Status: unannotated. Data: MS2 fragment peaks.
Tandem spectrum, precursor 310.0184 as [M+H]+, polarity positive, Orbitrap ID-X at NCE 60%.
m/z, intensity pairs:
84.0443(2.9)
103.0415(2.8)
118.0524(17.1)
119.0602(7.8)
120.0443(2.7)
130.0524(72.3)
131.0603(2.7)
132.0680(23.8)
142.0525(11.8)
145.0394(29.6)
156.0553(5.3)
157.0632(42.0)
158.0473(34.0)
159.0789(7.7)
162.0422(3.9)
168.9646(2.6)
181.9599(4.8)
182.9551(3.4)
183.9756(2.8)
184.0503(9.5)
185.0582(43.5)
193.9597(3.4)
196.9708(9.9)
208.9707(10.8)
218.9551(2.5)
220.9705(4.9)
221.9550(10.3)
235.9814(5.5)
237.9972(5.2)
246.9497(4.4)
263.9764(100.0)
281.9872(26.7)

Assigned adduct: [M+H]+. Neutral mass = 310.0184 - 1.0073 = 309.0111 Da.
Elemental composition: C12H12BrN3O2, -0.5 ppm, RDBE 8.
So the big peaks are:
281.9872 C10H9BrN3O2+, loss of ethylene (C2H4)
263.9764 C10H7BrN3O+, loss of ethanol (C2H6O)
185.0582 C10H7N3O+, loss of C2H6BrO
184.0503 C10H6N3O+, loss of C2H7BrO
159.0789 C9H9N3+, loss of C3H4BrO2
157.0632 C9H7N3+, loss of C3H6BrO2
142.0525 C9H6N2+, loss of C3H7BrNO2
Q: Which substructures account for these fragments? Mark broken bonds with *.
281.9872 *OC(=O)c1cnn(-c2cccc(Br)c2)c1N
263.9764 *C(=O)c1cnn(-c2cccc(Br)c2)c1N
185.0582 *C(=O)c1cnn(-c2cccc(*)c2)c1N
184.0503 *C(=O)c1cnn(-c2cccc(*)c2)c1N
The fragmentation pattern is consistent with CCOC(=O)c1cnn(-c2cccc(Br)c2)c1N, formula C12H12BrN3O2.
